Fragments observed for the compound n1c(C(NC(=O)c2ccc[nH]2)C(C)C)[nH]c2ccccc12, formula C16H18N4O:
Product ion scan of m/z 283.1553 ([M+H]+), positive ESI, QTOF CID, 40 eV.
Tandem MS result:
94.029 100
119.061 131
131.061 40
132.069 46
133.076 35
158.084 167
173.108 999
CCS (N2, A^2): 168.5
